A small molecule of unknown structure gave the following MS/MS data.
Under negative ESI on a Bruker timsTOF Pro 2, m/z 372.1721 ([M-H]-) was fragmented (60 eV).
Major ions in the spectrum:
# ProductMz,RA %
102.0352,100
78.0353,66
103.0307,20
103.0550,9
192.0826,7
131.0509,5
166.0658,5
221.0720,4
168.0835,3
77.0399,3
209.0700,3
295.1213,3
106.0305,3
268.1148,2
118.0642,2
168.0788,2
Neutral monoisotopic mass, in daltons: 373.1790. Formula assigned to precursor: C23H22N3O2-. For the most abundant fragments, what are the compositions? 103.0307 C6H3N2-; 102.0352 C7H4N-; 78.0353 C5H4N-. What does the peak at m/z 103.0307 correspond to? C6H3N2-. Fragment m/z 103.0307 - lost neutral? C17H19NO2. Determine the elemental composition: C23H23N3O2. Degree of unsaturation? 14. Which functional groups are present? amide, benzene ring, pyridine. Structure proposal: CC(=O)NC(Cc1ccccc1)C(=O)NC(c1ccccc1)c1cccnc1. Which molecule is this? (2S)-2-acetamido-3-phenyl-N-[phenyl(pyridin-3-yl)methyl]propanamide.
